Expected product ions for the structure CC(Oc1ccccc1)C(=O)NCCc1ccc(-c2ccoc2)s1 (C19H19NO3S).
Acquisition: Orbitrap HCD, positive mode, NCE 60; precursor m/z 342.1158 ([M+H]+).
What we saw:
77.038 : 9 <C6H5+>; 91.054 : 22 <C7H7+>; 93.070 : 58 <C7H9+>;
95.049 : 52 <C6H7O+>; 103.054 : 11 <C8H7+>; 105.070 : 11 <C8H9+>;
115.054 : 92; 116.062 : 23; 121.065 : 100 <C8H9O+>;
134.018 : 63 <C8H6S+>; 135.026 : 13 <C8H7S+>; 144.057 : 12;
147.026 : 10 <C9H7S+>; 148.034 : 12 <C9H8S+>; 149.042 : 33 <C9H9S+>;
163.021 : 11 <C9H7OS+>; 176.029 : 21 <C10H8OS+>; 177.037 : 98 <C10H9OS+>;
191.053 : 15
